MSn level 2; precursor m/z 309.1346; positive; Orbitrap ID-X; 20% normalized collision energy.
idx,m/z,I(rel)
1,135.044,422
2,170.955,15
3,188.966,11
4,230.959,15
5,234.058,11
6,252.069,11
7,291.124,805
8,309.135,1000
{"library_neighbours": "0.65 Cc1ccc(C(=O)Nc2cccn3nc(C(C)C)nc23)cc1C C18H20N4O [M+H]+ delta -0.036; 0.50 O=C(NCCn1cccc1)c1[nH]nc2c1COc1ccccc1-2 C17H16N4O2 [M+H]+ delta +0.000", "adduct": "[M+H]+", "candidate_formulas": "C17H16N4O2 (0.0 ppm), C13H21FO7 (+0.6 ppm), C9H18ClFN8O (-0.9 ppm), C12H19F3N4S (-3.0 ppm), C10H13FN10O (+5.0 ppm); 19 CHNOPSFCl formulas within 5 ppm", "formula": "C17H16N4O2", "diagnostic_ions": "135.044 = methylenedioxybenzyl or methoxybenzoyl", "rdbe": "12", "groups": "amide; methoxy; benzene ring; pyridine", "smiles": "COc1ccc(C(=O)Nc2cccn3nc(C4CC4)nc23)cc1", "name": "N-{2-CYCLOPROPYL-[1,2,4]TRIAZOLO[1,5-A]PYRIDIN-8-YL}-4-METHOXYBENZAMIDE"}
